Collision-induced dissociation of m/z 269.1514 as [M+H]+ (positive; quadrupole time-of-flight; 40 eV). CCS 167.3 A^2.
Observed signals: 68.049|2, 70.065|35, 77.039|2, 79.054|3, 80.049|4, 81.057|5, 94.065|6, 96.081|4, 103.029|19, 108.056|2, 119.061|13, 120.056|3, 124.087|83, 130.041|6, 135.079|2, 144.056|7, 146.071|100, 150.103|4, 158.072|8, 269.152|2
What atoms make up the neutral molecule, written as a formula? C14H16N6
Functional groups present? aniline nitrogen; nitrile; pyridine
Compound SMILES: CC(C)c1nnc2n1CCN(c1ccc(C#N)cn1)C2
